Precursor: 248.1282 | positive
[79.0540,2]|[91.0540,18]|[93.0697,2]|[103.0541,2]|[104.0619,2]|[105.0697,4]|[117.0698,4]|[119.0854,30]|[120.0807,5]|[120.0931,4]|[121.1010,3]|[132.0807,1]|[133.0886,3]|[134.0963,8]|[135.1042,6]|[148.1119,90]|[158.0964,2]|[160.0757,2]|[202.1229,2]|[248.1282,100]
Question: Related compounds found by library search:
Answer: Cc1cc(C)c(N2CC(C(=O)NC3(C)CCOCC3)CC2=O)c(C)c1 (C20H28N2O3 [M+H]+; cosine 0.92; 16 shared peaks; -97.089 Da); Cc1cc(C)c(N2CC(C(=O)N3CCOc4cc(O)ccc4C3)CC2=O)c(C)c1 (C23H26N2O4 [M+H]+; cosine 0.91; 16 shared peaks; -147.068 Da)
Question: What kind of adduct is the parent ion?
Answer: [M+H]+
Question: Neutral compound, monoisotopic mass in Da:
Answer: 247.1208
Question: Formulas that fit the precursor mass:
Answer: C14H17NO3 (+0.3 ppm), C12H19F2NS (+1.2 ppm), C9H18ClN5O (+3.8 ppm), C11H18FNO4 (-4.3 ppm); 6 CHNOPSFCl formulas within 5 ppm
Question: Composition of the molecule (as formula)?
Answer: C14H17NO3
Question: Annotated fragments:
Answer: 148.1119 C10H14N+, 134.0963 C9H12N+, 119.0854 C9H11+
Question: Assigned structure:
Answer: Cc1cc(C)c(N2CC(C(=O)O)CC2=O)c(C)c1
Question: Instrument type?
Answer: Orbitrap ID-X
Question: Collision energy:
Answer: merged NCE 20/45/60
